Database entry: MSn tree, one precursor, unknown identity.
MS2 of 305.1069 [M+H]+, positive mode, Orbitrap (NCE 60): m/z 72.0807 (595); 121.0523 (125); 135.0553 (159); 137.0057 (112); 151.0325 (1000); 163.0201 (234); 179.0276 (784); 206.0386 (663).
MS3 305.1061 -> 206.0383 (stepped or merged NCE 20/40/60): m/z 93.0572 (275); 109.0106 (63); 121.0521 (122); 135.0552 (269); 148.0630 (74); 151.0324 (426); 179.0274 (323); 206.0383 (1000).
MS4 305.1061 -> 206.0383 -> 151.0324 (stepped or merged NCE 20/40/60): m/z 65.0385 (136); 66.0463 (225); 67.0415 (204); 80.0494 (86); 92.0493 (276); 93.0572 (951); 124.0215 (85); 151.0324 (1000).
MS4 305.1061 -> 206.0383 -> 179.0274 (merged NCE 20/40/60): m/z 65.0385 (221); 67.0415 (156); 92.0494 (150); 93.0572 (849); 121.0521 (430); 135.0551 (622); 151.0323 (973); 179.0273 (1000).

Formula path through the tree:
C14H17N4O2S+ -(C5H9NO)-> C9H8N3OS+ -(C2HNO)-> C7H7N2S+
C14H17N4O2S+ -(C5H9NO)-> C9H8N3OS+ -(CHN)-> C8H7N2OS+
1. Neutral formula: C14H16N4O2S
2. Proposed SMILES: Cc1ccc(C(c2sc3ncnn3c2O)N2CCCC2)o1
